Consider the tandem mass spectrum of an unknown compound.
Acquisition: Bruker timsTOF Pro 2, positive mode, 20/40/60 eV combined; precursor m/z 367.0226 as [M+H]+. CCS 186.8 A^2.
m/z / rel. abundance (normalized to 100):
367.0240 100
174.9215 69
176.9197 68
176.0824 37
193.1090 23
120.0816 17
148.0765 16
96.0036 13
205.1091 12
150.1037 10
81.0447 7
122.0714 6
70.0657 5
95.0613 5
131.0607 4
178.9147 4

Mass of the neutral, [M+H]+ basis: 367.0226 - 1.0073 = 366.0153 Da
Elemental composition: C14H15BrN4OS, +0.9 ppm, RDBE 9.
Which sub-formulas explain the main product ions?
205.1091 C10H13N4O+, loss of C4H3BrS
193.1090 C9H13N4O+, loss of C5H3BrS
176.0824 C9H10N3O+, loss of C5H6BrNS
174.9215 C5H4BrS+, loss of C9H12N4O
150.1037 C8H12N3+, loss of C6H4BrNOS
122.0714 C6H8N3+, loss of C8H8BrNOS
96.0036 C5H4S+, loss of C9H12BrN4O
81.0447 C4H5N2+, loss of C10H11BrN2OS
70.0657 C4H8N+, loss of C10H8BrN3OS; pyrrolinium (proline/pyrrolidine immonium)
Bond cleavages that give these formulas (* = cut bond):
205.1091 *CNC(=O)c1ccc(N2CCCC2)nn1
193.1090 *NC(=O)c1ccc(N2CCCC2)nn1
176.0824 *C(=O)c1ccc(N2CCCC2)nn1
174.9215 *Cc1cc(Br)cs1
Candidate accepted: O=C(NCc1cc(Br)cs1)c1ccc(N2CCCC2)nn1, C14H15BrN4OS.
